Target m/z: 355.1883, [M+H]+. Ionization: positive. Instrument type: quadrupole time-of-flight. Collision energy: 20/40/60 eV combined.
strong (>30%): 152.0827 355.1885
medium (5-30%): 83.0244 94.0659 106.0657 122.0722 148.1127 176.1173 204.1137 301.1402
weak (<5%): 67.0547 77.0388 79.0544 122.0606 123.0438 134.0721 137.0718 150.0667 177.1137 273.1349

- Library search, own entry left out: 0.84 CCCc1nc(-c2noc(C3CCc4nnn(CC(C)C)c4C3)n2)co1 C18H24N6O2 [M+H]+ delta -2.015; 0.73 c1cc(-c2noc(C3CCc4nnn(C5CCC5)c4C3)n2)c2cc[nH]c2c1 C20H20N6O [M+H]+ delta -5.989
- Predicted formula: C18H22N6O2
- Total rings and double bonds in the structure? 11
- Annotation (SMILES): CCCc1nc(-c2noc(C3CCc4nnn(C5CCC5)c4C3)n2)co1
- State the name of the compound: 1-cyclobutyl-6-[3-(2-propyl-1,3-oxazol-4-yl)-1,2,4-oxadiazol-5-yl]-4,5,6,7-tetrahydro-1H-1,2,3-benzotriazole
